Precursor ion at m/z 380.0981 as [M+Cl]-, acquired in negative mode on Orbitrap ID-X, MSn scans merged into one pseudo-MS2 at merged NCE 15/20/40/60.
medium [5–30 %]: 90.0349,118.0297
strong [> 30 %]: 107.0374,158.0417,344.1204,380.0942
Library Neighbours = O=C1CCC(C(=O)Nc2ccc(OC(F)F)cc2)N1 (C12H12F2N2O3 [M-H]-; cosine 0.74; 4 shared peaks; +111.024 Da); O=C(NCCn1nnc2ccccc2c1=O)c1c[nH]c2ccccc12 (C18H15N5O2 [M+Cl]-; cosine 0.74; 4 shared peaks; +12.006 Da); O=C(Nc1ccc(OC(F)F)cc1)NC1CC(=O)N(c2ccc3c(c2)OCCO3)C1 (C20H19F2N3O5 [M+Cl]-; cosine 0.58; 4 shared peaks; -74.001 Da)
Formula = C18H17F2N3O2
Smiles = CCn1cc(NC(=O)Nc2ccc(OC(F)F)cc2)c2ccccc21
